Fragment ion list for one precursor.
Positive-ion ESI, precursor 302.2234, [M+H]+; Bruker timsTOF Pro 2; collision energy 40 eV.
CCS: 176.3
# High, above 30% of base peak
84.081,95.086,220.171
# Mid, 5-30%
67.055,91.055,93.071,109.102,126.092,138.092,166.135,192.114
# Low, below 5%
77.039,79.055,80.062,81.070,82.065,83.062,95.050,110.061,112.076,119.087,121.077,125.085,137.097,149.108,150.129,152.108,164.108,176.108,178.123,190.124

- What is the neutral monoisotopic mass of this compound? 301.2154
- Give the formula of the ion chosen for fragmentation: C18H28N3O+
- Fragment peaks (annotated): 220.171 C14H22NO+, 166.135 C9H16N3+, 95.086 C7H11+, 93.071 C7H9+, 84.081 C5H10N+
- Ion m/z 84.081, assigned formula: C5H10N+
- What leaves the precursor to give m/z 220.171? C4H6N2
- What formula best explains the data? C18H27N3O
- Unsaturation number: 7
- Notes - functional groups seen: amide; pyrrolidine; pyrazole
- SMILES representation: Cc1cnn(CC2CCCN2C(=O)CC(C2CC2)C2CC2)c1
